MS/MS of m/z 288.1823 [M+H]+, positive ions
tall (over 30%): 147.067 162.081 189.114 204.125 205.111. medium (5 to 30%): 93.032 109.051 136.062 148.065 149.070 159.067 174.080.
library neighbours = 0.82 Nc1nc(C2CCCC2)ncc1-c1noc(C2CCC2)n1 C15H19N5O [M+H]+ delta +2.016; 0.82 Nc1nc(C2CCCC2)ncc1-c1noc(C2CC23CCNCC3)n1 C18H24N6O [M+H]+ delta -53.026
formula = C15H21N5O
fragments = 205.111 C10H13N4O+, 204.125 C10H14N5+, 189.114 C10H13N4+
rdbe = 8
name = 2-cyclopentyl-5-[5-(2-methylpropyl)-1,2,4-oxadiazol-3-yl]pyrimidin-4-amine
smiles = CC(C)Cc1nc(-c2cnc(C3CCCC3)nc2N)no1
instrument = Bruker timsTOF Pro 2
collision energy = 60 eV
ccs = 175.3
